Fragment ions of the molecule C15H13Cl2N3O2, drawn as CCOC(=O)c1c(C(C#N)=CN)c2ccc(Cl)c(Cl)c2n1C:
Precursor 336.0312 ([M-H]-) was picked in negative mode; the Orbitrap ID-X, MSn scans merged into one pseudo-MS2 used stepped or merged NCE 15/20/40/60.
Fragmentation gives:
strong (>30%): 289.9882 274.9648
medium (5-30%): 246.9700 45.9932
weak (<5%): 210.9938 65.9982
